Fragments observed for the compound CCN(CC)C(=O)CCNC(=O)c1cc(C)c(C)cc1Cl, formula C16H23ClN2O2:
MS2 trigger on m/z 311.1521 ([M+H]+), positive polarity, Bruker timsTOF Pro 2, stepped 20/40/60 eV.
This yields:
peakList <- data.frame(mz_values = c(167.0264, 238.0637, 103.0546, 139.0314, 128.1074, 74.0967, 77.0388, 311.1525, 196.0528),
  intensity_values = c(1.00, 0.36, 0.22, 0.20, 0.13, 0.12, 0.11, 0.06, 0.04),
  ann = c("C9H8ClO+", "C12H13ClNO2+", "C8H7+", "C8H8Cl+", "C7H14NO+", "C4H12N+", "C6H5+", "C16H24ClN2O2+", "C10H11ClNO+"))
CCS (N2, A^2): 177.1
